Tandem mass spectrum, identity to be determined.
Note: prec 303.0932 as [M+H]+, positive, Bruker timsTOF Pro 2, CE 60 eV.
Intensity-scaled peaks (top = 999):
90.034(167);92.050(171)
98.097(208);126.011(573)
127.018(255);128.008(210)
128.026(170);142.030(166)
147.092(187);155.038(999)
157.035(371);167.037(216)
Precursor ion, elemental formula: C13H20ClN2O2S+. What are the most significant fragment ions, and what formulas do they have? 167.037 C8H8ClN2+, 155.038 C7H8ClN2+, 147.092 C9H11N2+, 126.011 C6H5ClN+, 98.097 C6H12N+. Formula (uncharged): C13H19ClN2O2S. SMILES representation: Cc1ccnc(N2CCC(CS(C)(=O)=O)CC2)c1Cl.
